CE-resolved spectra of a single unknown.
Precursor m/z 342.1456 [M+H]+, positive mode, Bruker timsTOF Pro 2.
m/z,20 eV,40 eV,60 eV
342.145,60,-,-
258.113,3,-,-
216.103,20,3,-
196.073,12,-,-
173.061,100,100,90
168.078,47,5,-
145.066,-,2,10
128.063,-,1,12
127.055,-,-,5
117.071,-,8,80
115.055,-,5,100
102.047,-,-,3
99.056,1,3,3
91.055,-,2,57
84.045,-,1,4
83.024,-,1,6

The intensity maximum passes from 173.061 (C11H9O2+) at low energy to 115.055 (C9H7+) at high energy.
FRAGMENTS	216.103 C13H14NO2+, 196.073 C8H10N3O3+, 173.061 C11H9O2+, 168.078 C7H10N3O2+, 128.063 C10H8+, 117.071 C9H9+, 115.055 C9H7+
FORMULA	C18H19N3O4
SMILES	Cc1nnc(C2CN(C(=O)c3oc4c(C)cccc4c3C)CCO2)o1
NAME	4-(3,7-dimethyl-1-benzofuran-2-carbonyl)-2-(5-methyl-1,3,4-oxadiazol-2-yl)morpholine
